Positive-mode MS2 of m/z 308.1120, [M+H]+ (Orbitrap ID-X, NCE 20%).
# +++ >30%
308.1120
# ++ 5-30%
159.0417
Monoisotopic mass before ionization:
307.1045
Formula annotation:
C14H12F3N5
Product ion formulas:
159.0417 C8H6F3+
Structure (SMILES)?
Cc1cc(NCc2ccc(C(F)(F)F)cc2)n2ncnc2n1
